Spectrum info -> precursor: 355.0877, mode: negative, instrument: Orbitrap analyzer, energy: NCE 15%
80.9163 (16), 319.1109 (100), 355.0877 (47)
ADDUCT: [M+Cl]-
FORMULA: C16H20N2O3S
FRAGMENTS: 319.1109 C16H19N2O3S-
SMILES: Cc1cc(C)c(NC(=O)CN2C(=O)CSC(C)C2=O)c(C)c1
